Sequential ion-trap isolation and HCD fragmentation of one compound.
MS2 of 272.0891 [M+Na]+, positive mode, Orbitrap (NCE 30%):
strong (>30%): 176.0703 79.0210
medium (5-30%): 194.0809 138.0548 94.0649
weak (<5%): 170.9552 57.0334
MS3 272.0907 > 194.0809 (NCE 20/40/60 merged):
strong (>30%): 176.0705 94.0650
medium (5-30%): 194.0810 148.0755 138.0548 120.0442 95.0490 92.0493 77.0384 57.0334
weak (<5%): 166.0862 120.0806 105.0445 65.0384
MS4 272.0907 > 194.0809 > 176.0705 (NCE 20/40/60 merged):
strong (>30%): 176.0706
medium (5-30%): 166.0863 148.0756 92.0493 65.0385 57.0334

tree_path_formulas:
C13H15NNaO4+ -(C3H3NaO)-> C10H12NO3+ -(H2O)-> C10H10NO2+
FORMULA: C13H15NO4
SMILES: COc1ccc(C)cc1N1CC(C(=O)O)CC1=O
NAME: 1-(2-methoxy-5-methylphenyl)-5-oxopyrrolidine-3-carboxylic acid
